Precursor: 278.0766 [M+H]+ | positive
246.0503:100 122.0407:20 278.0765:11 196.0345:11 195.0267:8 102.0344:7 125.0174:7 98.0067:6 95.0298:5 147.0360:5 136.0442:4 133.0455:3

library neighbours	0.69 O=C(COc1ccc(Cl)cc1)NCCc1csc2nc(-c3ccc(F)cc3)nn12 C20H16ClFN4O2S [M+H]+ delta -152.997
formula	C13H12FN3OS
fragments	246.0503 C12H9FN3S+; 196.0345 C8H7FN3S+; 147.0360 C8H4FN2+; 95.0298 C6H4F+
rdbe	9
groups	methoxy; thioether; benzene ring; aryl fluoride; alkyne
smiles	COCC#CCSc1nnc(-c2ccccc2F)[nH]1
name	3-(2-fluorophenyl)-5-[(4-methoxybut-2-yn-1-yl)sulfanyl]-4H-1,2,4-triazole
instrument	Bruker timsTOF Pro 2
collision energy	stepped 20/40/60 eV
ccs	159.6
